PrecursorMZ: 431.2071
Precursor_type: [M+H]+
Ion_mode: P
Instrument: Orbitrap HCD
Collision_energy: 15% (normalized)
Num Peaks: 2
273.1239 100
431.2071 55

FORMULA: C25H26N4O3
SMILES: C(CN1C(=O)C(=O)C(=C(O)c2cnn(-c3ccccc3)c2C)C1c1ccccc1)N(C)C
